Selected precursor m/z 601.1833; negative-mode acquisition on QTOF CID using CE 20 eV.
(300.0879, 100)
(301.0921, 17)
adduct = [2M-H]-
neutral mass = 301.0950
formula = C16H15NO5
